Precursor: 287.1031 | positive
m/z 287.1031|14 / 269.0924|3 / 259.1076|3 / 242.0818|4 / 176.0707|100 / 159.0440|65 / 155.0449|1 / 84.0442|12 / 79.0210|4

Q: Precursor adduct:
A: [M+H]+
Q: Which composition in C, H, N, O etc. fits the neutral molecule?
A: C15H14N2O4
Q: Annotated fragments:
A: 242.0818 C14H12NO3+; 176.0707 C10H10NO2+; 159.0440 C10H7O2+; 84.0442 C4H6NO+
Q: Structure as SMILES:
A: c1c(C)ccc2oc(C(=O)NC3CCC(=O)NC3=O)cc12
Q: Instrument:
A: Orbitrap ID-X
Q: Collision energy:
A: NCE 15
